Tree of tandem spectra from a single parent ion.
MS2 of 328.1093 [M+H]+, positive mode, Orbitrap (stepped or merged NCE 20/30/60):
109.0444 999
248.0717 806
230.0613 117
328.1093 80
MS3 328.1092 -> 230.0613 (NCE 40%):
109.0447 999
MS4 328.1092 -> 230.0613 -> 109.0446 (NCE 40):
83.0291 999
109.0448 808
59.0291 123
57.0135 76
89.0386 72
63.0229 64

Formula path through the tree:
C17H15FN3O3+ -(C4H6N2O)-> C13H9FNO2+ -(C6H3NO2)-> C7H6F+
FORMULA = C17H14FN3O3
SMILES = Cc1cc(NC(=O)c2cccn(Cc3ccccc3F)c2=O)no1
